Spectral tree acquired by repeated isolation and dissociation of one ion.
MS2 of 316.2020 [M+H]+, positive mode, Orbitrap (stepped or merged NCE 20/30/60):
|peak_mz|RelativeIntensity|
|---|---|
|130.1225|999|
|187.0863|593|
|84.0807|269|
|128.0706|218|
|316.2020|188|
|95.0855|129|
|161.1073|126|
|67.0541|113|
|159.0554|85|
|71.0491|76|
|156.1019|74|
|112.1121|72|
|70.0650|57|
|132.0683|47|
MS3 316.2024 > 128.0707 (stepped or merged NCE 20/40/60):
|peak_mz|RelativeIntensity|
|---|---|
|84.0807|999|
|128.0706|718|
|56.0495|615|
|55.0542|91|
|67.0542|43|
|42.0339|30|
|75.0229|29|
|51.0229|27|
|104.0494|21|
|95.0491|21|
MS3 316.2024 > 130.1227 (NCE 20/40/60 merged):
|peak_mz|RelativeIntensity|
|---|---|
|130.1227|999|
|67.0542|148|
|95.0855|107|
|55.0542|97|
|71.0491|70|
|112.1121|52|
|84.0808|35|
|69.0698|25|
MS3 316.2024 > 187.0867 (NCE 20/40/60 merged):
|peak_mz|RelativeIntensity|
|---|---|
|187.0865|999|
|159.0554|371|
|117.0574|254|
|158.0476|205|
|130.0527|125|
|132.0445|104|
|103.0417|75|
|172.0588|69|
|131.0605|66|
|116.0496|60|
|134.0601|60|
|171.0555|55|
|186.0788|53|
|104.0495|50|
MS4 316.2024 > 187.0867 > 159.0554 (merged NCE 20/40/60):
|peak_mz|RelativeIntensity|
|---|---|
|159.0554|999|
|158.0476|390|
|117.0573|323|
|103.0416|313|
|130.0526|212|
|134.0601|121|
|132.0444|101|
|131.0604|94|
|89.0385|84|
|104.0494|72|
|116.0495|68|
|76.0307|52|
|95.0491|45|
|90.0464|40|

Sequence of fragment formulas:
C18H26N3O2+ -(C12H16N2)-> C6H10NO2+
C18H26N3O2+ -(C11H10N2O)-> C7H16NO+
C18H26N3O2+ -(C7H15NO)-> C11H11N2O+ -(C2H4)-> C9H7N2O+
formula: C18H25N3O2
smiles: CCn1cc(NC(=O)N2CCCCC2CCO)c2ccccc21
